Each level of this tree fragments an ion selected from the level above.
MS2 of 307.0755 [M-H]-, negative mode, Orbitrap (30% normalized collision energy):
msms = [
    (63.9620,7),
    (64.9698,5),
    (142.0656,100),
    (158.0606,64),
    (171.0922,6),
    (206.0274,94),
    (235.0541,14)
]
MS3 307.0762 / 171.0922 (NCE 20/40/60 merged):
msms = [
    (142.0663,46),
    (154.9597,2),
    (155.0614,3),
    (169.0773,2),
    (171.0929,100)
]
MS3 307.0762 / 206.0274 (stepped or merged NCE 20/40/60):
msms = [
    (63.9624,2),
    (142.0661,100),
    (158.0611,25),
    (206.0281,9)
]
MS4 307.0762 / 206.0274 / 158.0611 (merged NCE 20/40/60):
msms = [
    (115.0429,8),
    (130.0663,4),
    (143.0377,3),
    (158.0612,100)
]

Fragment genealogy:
C14H15N2O4S-, minus C4H7NO2 gives C10H8NO2S-, minus OS gives C10H8NO-
- Formula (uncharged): C14H16N2O4S
- Write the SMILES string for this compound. Cc1cc(S(=O)(=O)N(C)C(C)C(=O)O)c2ncccc2c1
